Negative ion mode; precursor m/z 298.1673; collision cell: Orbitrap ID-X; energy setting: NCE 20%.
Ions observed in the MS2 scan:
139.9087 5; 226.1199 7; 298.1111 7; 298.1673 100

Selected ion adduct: [M-H]-. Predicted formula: C16H21N5O. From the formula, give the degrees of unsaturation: 9.
